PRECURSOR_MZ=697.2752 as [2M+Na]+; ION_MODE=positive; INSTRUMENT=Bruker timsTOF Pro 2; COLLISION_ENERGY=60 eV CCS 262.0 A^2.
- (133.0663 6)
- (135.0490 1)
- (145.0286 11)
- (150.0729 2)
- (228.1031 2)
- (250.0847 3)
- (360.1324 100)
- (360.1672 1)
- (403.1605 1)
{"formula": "C19H19N3O3", "fragments": "360.1324 C19H19N3NaO3+; 145.0286 C9H5O2+", "smiles": "O=C(NC1(c2noc(C3CC3)n2)CCCC1)c1coc2ccccc12"}
